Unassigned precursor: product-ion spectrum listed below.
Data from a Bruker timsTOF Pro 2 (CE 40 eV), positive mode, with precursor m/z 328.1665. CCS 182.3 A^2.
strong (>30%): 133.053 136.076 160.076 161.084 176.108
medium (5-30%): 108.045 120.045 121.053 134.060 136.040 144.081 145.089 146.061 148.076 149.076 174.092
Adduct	[M+H]+
Neutral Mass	327.1583
Precursor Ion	C18H22N3O3+
Fragments	176.108 C11H14NO+, 161.084 C10H11NO+, 133.053 C8H7NO+
Formula	C18H21N3O3
Rdbe	10
Groups	amide, methoxy, aniline nitrogen, benzene ring, pyridine, pyrrolidine
Smiles	COc1ccccc1N1CCC(NC(=O)c2ccn(C)c(=O)c2)C1
Name	N-[1-(2-methoxyphenyl)pyrrolidin-3-yl]-1-methyl-2-oxo-1,2-dihydropyridine-4-carboxamide
